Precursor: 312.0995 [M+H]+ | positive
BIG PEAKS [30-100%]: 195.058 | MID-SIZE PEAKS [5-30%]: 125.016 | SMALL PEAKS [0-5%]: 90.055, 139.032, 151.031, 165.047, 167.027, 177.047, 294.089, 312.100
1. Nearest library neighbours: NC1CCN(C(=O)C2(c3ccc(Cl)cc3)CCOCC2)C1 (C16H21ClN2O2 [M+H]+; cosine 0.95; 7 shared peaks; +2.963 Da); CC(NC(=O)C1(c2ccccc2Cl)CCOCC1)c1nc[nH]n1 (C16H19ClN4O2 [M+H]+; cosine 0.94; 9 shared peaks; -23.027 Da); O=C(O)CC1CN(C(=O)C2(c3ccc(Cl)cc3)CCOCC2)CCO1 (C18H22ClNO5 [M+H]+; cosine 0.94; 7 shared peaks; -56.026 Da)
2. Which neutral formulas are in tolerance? C15H18ClNO4 (-0.7 ppm), C11H16F3N3O2S (+2.2 ppm), C11H19FNO6P (-3.8 ppm), C10H18FN3O5S (-9.3 ppm), C8H18Cl2F3N5 (+9.9 ppm); 48 CHNOPSFCl formulas within 10 ppm
3. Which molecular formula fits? C15H18ClNO4
4. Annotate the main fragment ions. 195.058 C11H12ClO+; 165.047 C10H10Cl+; 125.016 C7H6Cl+
5. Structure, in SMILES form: CN(CC(=O)O)C(=O)C1(c2ccc(Cl)cc2)CCOCC1
6. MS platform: Bruker timsTOF Pro 2
7. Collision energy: 20 eV
8. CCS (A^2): 165.3
